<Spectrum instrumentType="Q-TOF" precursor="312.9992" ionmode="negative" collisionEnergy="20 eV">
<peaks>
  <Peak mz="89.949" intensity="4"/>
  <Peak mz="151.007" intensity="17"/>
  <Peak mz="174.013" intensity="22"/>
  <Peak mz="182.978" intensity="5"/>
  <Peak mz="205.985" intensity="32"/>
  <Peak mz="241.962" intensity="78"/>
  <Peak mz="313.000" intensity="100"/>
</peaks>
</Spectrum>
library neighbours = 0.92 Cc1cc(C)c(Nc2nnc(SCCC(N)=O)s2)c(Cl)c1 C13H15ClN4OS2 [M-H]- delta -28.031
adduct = [M-H]-
formula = C11H11ClN4OS2
smiles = c1ccc(Cl)c(Nc2nnc(SCCC(N)=O)s2)c1
